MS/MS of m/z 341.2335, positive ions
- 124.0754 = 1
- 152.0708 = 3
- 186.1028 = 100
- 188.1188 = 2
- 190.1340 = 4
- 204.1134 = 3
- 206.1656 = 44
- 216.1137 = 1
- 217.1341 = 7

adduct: [M+H]+
candidate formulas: C20H28N4O (-0.3 ppm), C10H26F2N10O (+0.9 ppm), C12H30ClFN8 (-1.1 ppm); 11 CHNOPSFCl formulas within 5 ppm
formula: C20H28N4O
rdbe: 9
smiles: Cc1cc(C)n(-c2ccc(CNC3CCCC34CCOCC4)cn2)n1
instrument: Orbitrap ID-X
collision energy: NCE 30%
